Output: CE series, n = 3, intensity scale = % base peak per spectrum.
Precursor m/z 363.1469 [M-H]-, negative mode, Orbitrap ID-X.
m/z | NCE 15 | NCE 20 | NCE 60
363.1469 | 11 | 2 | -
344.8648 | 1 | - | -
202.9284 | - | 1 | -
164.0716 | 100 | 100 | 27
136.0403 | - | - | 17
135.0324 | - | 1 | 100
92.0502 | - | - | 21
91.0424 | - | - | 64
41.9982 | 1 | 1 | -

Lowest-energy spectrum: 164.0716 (C9H10NO2-) on top. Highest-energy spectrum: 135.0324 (C7H5NO2-) on top.
{"fragments": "164.0716 C9H10NO2-, 136.0403 C7H6NO2-, 135.0324 C7H5NO2-, 92.0502 C6H6N-, 91.0424 C6H5N-", "formula": "C20H20N4O3", "smiles": "CCOC(=O)c1ccc(NC(=O)NCc2ccc(-n3cccn3)cc2)cc1"}
